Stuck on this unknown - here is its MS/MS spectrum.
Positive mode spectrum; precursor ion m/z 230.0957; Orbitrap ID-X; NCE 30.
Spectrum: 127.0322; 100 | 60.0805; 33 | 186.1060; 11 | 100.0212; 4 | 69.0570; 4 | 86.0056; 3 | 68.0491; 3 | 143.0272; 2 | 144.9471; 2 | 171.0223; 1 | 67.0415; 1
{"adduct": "[M]+", "formula": "C9H16N3O2S+", "smiles": "C[N+](C)(C)C(Cc1c[nH]c(=S)[nH]1)C(=O)O", "name": "trimethyl-[(2S)-1-oxidanyl-1-oxidanylidene-3-(2-sulfanylidene-1,3-dihydroimidazol-4-yl)propan-2-yl]azanium"}
